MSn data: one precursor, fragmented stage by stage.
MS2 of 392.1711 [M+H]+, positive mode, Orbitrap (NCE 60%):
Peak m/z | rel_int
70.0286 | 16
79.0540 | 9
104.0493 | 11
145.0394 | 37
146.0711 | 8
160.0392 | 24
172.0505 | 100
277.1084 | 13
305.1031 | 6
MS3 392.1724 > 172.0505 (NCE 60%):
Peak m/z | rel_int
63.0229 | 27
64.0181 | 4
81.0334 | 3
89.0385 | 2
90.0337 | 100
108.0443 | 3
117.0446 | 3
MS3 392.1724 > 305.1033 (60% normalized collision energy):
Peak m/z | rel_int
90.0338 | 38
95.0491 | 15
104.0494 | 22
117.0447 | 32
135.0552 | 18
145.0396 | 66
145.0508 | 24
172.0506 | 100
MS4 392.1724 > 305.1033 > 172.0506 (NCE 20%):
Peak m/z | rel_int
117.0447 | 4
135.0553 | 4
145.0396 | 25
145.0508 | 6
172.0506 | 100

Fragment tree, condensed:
C21H22N5O3+ -(C12H16N2O2)-> C9H6N3O+
C21H22N5O3+ -(C4H9NO)-> C17H13N4O2+ -(C8H7NO)-> C9H6N3O+
FORMULA: C21H21N5O3
SMILES: c1(C(=O)N2CCOCC2)cccc(NC(=O)c2ccc(-n3cnnc3)cc2)c1C
